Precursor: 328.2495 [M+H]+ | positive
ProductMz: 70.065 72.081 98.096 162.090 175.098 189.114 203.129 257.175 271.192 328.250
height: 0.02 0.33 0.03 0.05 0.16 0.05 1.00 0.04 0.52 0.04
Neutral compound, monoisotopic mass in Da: 327.2423. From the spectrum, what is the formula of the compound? C19H29N5. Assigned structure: Cc1c(C)n(C2CCCC2)c2ncnc(N3CCCN(C)CC3)c12. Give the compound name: 1-{7-cyclopentyl-5,6-dimethyl-7H-pyrrolo[2,3-d]pyrimidin-4-yl}-4-methyl-1,4-diazepane. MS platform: Orbitrap ID-X. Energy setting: NCE 45%.
